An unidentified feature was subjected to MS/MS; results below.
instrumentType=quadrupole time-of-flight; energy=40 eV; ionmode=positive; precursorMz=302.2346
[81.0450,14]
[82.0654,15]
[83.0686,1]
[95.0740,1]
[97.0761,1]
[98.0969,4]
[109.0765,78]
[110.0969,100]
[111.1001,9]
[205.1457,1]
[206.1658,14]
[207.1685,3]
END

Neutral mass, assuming [M+H]+: 302.2346 - 1.0073 = 301.2273 Da.
Entry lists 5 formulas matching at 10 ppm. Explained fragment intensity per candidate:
C14H28FN5O -1.5 ppm, 88%
C17H27N5 +2.2 ppm, 95%
C14H31N5S -8.9 ppm, 88%
Chosen: C17H27N5. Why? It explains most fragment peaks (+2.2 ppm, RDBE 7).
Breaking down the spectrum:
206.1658 C12H20N3+, loss of C5H8N2
110.0969 C7H12N+, loss of C10H16N4
109.0765 C6H9N2+, loss of C11H19N3
98.0969 C6H12N+, loss of C11H16N4
82.0654 C5H8N+, loss of C12H20N4
81.0450 C4H5N2+, loss of C13H23N3
Matched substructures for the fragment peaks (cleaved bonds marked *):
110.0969 *CC1CCCCN1C*
82.0654 *C1CCCCN1*
Formula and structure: C17H27N5; CCn1ccnc1CN1CCCCC1Cn1nc(C)cc1C
